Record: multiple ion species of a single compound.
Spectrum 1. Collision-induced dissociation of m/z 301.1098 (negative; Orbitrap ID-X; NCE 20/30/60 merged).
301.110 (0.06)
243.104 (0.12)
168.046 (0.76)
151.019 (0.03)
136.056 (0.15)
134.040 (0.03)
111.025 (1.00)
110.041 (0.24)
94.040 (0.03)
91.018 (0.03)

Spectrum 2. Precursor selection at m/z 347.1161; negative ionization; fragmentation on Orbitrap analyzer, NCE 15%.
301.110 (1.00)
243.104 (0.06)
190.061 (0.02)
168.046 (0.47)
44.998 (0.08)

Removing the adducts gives 302.1171 from 301.1098 as [M-H]-; 302.1179 from 347.1161 as [M+HCOO]-.
- MolecularFormula: C15H15FN4O2
- Fragment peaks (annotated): from the [M+HCOO]- precursor, 301.110 C15H14FN4O2-
- SMILES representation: O=C(COc1ccc(F)cc1)NC1CN(c2cnccn2)C1
